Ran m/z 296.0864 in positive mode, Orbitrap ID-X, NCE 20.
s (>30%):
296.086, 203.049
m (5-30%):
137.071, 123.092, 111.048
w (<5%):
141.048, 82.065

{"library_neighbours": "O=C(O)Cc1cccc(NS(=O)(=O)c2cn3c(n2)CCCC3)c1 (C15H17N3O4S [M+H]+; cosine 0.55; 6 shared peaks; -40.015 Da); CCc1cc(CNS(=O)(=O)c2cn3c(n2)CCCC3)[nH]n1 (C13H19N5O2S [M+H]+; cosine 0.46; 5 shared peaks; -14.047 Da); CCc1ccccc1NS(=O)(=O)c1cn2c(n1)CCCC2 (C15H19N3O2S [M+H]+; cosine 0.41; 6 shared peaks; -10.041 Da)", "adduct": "[M+H]+", "formula": "C13H14FN3O2S", "fragments": "123.092 C7H11N2+", "smiles": "O=S(=O)(Nc1ccc(F)cc1)c1cn2c(n1)CCCC2"}
